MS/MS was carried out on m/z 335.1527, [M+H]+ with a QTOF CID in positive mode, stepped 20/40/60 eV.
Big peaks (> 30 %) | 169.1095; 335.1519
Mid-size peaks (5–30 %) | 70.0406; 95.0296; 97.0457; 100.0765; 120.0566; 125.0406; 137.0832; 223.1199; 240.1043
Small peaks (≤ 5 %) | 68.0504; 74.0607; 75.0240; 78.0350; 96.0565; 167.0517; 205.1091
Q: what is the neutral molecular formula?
C16H19FN4O3
Putative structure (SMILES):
COC1CC(c2ncn[nH]2)N(C(=O)CCOc2ccc(F)cc2)C1
